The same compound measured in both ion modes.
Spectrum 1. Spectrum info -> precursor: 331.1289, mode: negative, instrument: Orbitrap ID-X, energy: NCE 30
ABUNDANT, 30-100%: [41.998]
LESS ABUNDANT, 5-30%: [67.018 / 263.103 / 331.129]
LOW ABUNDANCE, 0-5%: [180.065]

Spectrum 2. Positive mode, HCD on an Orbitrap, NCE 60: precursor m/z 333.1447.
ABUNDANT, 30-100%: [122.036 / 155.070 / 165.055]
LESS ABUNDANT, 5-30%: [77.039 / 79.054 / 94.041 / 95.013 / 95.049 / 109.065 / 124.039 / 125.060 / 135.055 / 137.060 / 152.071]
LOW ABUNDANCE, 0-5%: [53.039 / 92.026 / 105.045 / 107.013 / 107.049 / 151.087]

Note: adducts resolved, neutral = 332.1362 from 331.1289 as [M-H]-; 332.1374 from 333.1447 as [M+H]+.
1. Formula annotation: C17H20N2O5
2. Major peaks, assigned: from the [M+H]+ precursor, 165.055 C9H9O3+, 137.060 C8H9O2+, 125.060 C7H9O2+, 122.036 C7H6O2+, 95.013 C5H3O2+
3. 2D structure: COc1cc(OC)cc(C(=O)NCCCNC(=O)c2ccco2)c1
